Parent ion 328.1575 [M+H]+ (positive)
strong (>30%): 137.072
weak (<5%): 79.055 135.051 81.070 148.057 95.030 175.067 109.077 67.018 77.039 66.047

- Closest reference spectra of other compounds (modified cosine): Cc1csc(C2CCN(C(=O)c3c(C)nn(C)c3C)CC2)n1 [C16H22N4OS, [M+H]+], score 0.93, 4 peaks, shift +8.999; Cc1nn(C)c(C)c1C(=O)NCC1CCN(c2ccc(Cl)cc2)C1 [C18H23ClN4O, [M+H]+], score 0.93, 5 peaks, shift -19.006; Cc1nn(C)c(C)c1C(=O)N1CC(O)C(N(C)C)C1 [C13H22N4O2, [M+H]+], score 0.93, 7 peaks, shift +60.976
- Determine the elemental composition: C17H18FN5O
- Resolved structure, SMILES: Cc1nn(C)c(C)c1C(=O)NCc1ccn(-c2ccc(F)cc2)n1
- Instrument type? Bruker timsTOF Pro 2
- Collision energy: 60 eV
- Collision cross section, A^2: 178.6
